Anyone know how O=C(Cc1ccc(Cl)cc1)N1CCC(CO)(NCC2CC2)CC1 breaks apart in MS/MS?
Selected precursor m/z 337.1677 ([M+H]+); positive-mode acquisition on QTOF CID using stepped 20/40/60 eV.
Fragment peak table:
strong (>30%): 114.092 [C6H12NO+] 125.016 [C7H6Cl+] 266.095 [C14H17ClNO2+] 337.169 [C18H26ClN2O2+]
medium (5-30%): 96.082 [C6H10N+] 254.095 [C13H17ClNO2+] 283.122 [C14H20ClN2O2+]
weak (<5%): 248.085 [C14H15ClNO+]
